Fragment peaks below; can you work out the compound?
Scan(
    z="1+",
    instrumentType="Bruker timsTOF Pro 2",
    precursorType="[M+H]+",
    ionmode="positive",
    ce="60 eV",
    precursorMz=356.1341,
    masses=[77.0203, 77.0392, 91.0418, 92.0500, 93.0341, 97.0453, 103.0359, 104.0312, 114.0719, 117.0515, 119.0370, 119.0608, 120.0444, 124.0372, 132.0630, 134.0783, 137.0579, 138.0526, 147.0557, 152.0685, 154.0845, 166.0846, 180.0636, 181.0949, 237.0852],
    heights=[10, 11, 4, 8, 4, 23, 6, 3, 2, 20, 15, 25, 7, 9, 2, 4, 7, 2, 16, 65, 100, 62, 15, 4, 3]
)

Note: [M+H]+ assumed; M = 356.1341 - 1.0073 = 355.1268 Da.
How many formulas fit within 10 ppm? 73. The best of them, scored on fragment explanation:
C12H17F4N5O3 +0.2 ppm, 96%
C13H21F3N3O3P -1.2 ppm, 96%
C15H19F2N5OS -2.9 ppm, 100%
C15H16F3N5O2 +3.4 ppm, 100%
Tied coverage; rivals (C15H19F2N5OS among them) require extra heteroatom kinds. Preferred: C15H16F3N5O2, +3.4 ppm, RDBE 9.
Reading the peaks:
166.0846 C7H11F3N+, loss of C8H6N4O2
154.0845 C6H11F3N+, loss of C9H6N4O2
152.0685 C6H9F3N+, loss of C9H8N4O2
117.0515 C6H7F2+, loss of C9H10FN5O2
97.0453 C6H6F+, loss of C9H11F2N5O2
For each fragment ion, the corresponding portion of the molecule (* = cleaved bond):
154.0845 *N1CCCC(C(F)(F)F)C1
152.0685 *N1CCCC(C(F)(F)F)C1
Identified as 1-{2-oxo-2-[3-(trifluoromethyl)piperidin-1-yl]ethyl}-4-phenyl-4,5-dihydro-1H-1,2,3,4-tetrazol-5-one (C15H16F3N5O2); SMILES: O=C(Cn1nnn(-c2ccccc2)c1=O)N1CCCC(C(F)(F)F)C1
Stereo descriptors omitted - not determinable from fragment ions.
